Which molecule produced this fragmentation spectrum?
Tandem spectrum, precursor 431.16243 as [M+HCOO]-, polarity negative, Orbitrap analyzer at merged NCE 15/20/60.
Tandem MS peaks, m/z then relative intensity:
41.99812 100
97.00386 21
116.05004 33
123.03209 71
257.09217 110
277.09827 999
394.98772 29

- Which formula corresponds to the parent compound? C21H23FN2O4
- In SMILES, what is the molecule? CC(NC(=O)C(Cc1ccccc1)NC(=O)OCc1ccccc1)C(=O)CF
